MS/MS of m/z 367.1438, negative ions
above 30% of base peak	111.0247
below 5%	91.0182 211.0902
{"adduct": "[M+HCOO]-", "candidate_formulas": "C10H23ClN8S (+0.3 ppm), C9H21F3N4O5 (-2.5 ppm), C15H19FN4O3 (+4.6 ppm); 37 CHNOPSFCl formulas within 10 ppm", "formula": "C15H19FN4O3", "fragments": "111.0247 C6H4FO-", "groups": "urea; benzene ring; aryl fluoride", "smiles": "Cc1noc(CCNC(=O)NC(C)COc2ccccc2F)n1", "instrument": "Bruker timsTOF Pro 2", "collision_energy": "stepped 20/40/60 eV", "ccs": "193.2"}
